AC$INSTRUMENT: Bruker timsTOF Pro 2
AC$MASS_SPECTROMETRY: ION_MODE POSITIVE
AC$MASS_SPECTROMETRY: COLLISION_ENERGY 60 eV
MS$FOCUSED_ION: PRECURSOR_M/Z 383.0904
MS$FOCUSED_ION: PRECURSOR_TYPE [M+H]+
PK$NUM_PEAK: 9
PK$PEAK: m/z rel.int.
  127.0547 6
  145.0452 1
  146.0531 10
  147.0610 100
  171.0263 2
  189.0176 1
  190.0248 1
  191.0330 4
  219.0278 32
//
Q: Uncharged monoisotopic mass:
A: 382.0821
Q: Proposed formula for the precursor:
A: C17H20FN2O3S2+
Q: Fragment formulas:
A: 219.0278 C12H8FOS+, 191.0330 C11H8FS+
Q: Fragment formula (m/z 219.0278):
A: C12H8FOS+
Q: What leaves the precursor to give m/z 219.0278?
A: C5H12N2O2S
Q: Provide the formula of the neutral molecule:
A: C17H19FN2O3S2
Q: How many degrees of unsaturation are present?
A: 9
Q: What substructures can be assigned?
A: amide; sulfonamide; benzene ring; pyrrolidine; thiophene; aryl fluoride
Q: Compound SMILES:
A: Cc1cc(C(=O)N2CCC(NS(C)(=O)=O)C2)sc1-c1ccc(F)cc1
Q: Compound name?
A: N-{1-[5-(4-fluorophenyl)-4-methylthiophene-2-carbonyl]pyrrolidin-3-yl}methanesulfonamide
